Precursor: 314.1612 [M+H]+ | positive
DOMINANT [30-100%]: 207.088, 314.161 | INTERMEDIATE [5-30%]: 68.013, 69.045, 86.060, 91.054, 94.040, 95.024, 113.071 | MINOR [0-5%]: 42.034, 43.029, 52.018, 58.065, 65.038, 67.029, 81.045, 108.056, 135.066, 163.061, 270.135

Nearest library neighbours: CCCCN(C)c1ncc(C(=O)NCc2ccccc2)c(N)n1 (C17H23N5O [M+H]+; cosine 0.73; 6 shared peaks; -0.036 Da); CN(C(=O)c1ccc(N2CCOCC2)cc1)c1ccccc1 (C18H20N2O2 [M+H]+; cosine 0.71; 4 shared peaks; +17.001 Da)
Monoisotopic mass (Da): 313.1539
Formulas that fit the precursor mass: C16H19N5O2 (+0.2 ppm), C8H21ClFN9O (-0.8 ppm), C12H24FNO7 (+0.8 ppm), C13H28FNO2S2 (-2.0 ppm); 12 CHNOPSFCl formulas within 5 ppm
Determine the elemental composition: C16H19N5O2
Ion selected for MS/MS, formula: C16H20N5O2+
Assigned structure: Nc1nc(N2CCOCC2)ncc1C(=O)NCc1ccccc1
What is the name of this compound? 4-AMINO-N-BENZYL-2-(MORPHOLIN-4-YL)PYRIMIDINE-5-CARBOXAMIDE
MS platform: Orbitrap ID-X, MSn scans merged into one pseudo-MS2
Collision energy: NCE 20/40/45/60 merged
